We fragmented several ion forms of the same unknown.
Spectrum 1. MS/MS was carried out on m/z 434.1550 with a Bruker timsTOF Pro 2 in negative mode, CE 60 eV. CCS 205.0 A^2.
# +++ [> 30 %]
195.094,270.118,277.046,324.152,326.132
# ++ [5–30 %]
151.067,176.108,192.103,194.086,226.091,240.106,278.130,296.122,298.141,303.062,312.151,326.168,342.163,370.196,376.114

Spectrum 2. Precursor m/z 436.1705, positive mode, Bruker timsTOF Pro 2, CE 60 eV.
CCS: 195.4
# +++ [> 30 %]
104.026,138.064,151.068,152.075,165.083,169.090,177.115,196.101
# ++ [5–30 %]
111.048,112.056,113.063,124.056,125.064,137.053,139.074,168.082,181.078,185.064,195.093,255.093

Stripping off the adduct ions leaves 435.1623 from 434.1550 as [M-H]-, 435.1632 from 436.1705 as [M+H]+.
Top-ranked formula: C21H26FN3O4S. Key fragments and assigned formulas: from the [M+H]+ precursor, 177.115 C11H15NO+, 168.082 C9H11FNO+, 165.083 C9H10FN2+, 151.068 C8H8FN2+, 112.056 C6H7FN+. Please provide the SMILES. CCN(CC)C(=O)c1ccc(S(=O)(=O)Nc2cc(F)cc(N3CCOCC3)c2)cc1.
